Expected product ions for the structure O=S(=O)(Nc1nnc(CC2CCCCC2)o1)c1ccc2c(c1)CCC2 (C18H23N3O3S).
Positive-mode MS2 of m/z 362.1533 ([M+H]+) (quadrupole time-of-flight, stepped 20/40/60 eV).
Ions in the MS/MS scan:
strong (>30%): 362.154 [C18H24N3O3S+] 117.070 [C9H9+] 115.055 [C9H7+]
medium (5-30%): 181.032 [C9H9O2S+] 145.077 [C9H9N2+] 91.055 [C7H7+]
CCS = 193.5
